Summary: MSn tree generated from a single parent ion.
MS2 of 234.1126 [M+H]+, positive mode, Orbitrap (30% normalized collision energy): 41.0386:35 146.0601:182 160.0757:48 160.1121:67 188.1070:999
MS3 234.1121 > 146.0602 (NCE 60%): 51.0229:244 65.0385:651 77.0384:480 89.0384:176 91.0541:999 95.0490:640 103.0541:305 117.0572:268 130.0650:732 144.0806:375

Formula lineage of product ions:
C13H16NO3+ -(C4H8O2)-> C9H8NO+
- Which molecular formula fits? C13H15NO3
- Tentative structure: Cc1ccc(N2CCC(C(=O)O)C2=O)cc1C
